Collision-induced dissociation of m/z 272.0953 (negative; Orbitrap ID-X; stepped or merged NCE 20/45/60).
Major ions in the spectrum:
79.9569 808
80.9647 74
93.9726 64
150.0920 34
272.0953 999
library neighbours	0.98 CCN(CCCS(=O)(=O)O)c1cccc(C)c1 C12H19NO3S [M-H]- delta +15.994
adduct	[M-H]-
candidate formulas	C9H17F2NO6 (+0.7 ppm), C10H21F2NOS2 (-2.5 ppm), C12H19NO4S (-3.3 ppm), C12H16FNO5 (+4.9 ppm); 11 CHNOPSFCl formulas within 5 ppm
formula	C12H19NO4S
fragments	150.0920 C9H12NO-, 93.9726 CH2O3S-, 80.9647 HO3S-, 79.9569 O3S-
diagnostic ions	79.9569 = SO3 radical anion
smiles	CCN(CCCS(=O)(=O)O)c1cccc(OC)c1
